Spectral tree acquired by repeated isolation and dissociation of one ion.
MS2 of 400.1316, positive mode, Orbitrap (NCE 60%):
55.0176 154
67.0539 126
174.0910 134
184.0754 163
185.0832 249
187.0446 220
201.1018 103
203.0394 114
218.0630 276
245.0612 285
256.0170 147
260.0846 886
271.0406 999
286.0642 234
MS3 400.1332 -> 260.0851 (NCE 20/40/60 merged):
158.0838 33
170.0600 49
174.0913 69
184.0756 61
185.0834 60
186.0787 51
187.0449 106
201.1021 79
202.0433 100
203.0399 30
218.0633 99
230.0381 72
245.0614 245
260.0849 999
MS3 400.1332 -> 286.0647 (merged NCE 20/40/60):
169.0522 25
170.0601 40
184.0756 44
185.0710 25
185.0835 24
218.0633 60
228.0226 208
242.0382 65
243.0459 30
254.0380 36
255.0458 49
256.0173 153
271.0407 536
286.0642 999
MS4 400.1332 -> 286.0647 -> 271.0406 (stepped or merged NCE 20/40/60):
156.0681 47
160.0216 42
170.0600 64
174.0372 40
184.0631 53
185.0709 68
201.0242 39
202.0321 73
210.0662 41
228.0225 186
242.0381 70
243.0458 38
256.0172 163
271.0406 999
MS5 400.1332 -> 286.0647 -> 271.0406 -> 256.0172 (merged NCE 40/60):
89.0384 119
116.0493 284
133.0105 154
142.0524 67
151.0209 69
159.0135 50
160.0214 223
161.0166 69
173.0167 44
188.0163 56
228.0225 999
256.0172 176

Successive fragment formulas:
C20H22N3O4S+ -(C7H8O3)-> C13H14N3OS+
C20H22N3O4S+ -(C6H10O2)-> C14H12N3O2S+ -(CH3)-> C13H9N3O2S+ -(CH3)-> C12H6N3O2S+
1. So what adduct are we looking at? [M+H]+
2. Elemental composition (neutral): C20H21N3O4S
3. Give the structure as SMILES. COc1ccc2[nH]c(C)c(-c3csc(NC(=O)C4CC(=O)OC4(C)C)n3)c2c1
